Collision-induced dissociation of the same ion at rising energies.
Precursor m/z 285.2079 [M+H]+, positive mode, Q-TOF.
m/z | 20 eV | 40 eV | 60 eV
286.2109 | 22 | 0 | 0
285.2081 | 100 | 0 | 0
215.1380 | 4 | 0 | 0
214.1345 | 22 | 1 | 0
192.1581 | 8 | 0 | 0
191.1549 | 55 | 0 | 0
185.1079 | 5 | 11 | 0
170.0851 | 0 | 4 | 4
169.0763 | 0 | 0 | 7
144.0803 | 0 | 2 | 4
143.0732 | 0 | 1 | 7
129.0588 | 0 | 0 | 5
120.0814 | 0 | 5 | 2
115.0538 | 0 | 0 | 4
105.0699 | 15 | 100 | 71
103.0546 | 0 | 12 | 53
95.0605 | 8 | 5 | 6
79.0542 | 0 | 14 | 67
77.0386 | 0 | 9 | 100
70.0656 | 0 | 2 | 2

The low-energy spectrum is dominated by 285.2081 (C17H25N4+), the high-energy spectrum by 77.0386 (C6H5+).
FRAGMENTS	214.1345 C13H16N3+; 191.1549 C12H19N2+; 185.1079 C12H13N2+; 105.0699 C8H9+; 103.0546 C8H7+; 79.0542 C6H7+; 77.0386 C6H5+
FORMULA	C17H24N4
SMILES	Cc1n[nH]cc1CNCc1cccc(CN2CCCC2)c1
NAME	[(3-methyl-1H-pyrazol-4-yl)methyl]({3-[(pyrrolidin-1-yl)methyl]phenyl}methyl)amine
